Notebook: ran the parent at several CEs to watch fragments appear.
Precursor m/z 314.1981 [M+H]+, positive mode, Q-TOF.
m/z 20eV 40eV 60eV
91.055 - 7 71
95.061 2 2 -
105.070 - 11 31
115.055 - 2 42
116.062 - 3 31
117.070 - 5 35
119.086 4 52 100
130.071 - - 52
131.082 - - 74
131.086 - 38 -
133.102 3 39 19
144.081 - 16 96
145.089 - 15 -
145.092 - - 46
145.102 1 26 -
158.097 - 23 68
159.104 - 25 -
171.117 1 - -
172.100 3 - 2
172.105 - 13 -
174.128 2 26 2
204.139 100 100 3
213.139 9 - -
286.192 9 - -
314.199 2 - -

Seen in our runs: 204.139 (C13H18NO+) tops the low-energy scan, 119.086 (C9H11+) tops the high-energy scan.
1. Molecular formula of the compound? C17H23N5O
2. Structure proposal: C(c1nnnn1C1CC1)N1CCOC(c2ccc(C)cc2C)C1
